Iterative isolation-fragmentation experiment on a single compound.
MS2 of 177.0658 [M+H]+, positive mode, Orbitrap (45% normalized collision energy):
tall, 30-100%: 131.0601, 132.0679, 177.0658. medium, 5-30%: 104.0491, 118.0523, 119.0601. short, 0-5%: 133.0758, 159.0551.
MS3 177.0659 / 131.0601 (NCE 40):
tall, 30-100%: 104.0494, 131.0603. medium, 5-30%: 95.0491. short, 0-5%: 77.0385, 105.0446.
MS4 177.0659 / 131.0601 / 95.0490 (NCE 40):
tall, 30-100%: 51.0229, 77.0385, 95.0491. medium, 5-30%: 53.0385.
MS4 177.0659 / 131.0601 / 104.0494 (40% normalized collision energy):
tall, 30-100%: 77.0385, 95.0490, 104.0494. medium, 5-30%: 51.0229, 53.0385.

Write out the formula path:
C9H9N2O2+, minus CH2O2 gives C8H7N2+, minus CHN gives C7H6N+
Formula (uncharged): C9H8N2O2. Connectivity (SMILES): O=C(O)Cn1cnc2ccccc21.
